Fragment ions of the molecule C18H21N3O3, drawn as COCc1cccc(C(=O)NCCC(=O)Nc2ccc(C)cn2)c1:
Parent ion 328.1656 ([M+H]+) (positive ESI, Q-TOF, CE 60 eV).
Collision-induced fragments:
large [>30%]: m/z 89.0390 [C7H5+] / 92.0500 [C6H6N+] / 109.0768 [C6H9N2+] / 149.0609 [C9H9O2+]
medium [5-30%]: m/z 121.0653 [C8H9O+] / 91.0546 [C7H7+] / 119.0496 [C8H7O+] / 145.0764 [C9H9N2+]
Ion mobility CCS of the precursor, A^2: 185.3
